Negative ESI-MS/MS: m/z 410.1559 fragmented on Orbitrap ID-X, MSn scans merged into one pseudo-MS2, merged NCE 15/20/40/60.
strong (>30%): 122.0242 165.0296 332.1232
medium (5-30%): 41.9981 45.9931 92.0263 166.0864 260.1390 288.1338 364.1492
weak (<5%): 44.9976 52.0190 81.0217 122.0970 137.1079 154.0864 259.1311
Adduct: [M+HCOO]-
Candidate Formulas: C9H26F2N7O2PS (+0.7 ppm), C11H24FN9S2 (-0.9 ppm), C17H23N3O6 (-2.7 ppm); 35 CHNOPSFCl formulas within 5 ppm
Formula: C17H23N3O6
Diagnostic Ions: 41.9981 = cyanate
Smiles: COC(=O)C(CC(C)C)NC(=O)CCNC(=O)c1ccc([N+](=O)[O-])cc1
